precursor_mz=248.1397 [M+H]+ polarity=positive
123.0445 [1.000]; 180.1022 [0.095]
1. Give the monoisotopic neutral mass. 247.1321
2. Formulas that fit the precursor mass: C13H17N3O2 (+1.4 ppm), C8H18ClN7 (+4.9 ppm), C12H22ClNO2 (-6.0 ppm), C8H17F4N3O (+6.7 ppm); 6 CHNOPSFCl formulas within 10 ppm
3. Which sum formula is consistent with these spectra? C13H17N3O2
4. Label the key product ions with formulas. 180.1022 C10H14NO2+, 123.0445 C7H7O2+
5. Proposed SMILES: CCc1ccc(C(=O)NC(C)Cn2cccn2)o1
6. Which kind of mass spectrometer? Bruker timsTOF Pro 2
7. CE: 40 eV
8. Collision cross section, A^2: 157.2
